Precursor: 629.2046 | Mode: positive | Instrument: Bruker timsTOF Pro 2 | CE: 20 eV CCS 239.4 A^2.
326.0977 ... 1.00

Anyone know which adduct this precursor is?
[2M+Na]+
Molecular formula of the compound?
C14H16F3NO3
